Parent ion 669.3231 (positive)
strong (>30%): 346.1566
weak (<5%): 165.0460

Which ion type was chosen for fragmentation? [2M+Na]+
What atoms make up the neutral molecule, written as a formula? C16H25N3O2S
What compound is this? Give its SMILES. CCOC1CC(NC(=O)N(C)Cc2csc(C)n2)C12CCC2
Instrument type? Bruker timsTOF Pro 2
Collision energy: stepped 20/40/60 eV
CCS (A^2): 253.6
